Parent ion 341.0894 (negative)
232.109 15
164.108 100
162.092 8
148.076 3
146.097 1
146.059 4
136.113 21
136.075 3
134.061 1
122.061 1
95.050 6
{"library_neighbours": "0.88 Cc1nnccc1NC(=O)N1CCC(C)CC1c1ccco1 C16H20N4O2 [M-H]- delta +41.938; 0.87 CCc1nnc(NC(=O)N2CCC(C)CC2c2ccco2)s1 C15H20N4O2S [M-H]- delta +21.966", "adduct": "[M-H]-", "formula": "C14H16F2N4O2S", "smiles": "CC1CCN(C(=O)Nc2nnc(C(F)F)s2)C(c2ccco2)C1", "instrument": "Bruker timsTOF Pro 2", "collision_energy": "60 eV", "ccs": "180.1"}
